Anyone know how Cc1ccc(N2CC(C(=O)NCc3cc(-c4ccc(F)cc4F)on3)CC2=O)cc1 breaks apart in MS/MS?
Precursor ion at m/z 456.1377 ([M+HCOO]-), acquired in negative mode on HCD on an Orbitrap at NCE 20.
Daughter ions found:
44.9979(5%) 180.0267(61%)[C9H4F2NO-] 291.0591(100%)[C14H9F2N2O3-] 410.1337(10%)[C22H18F2N3O3-]
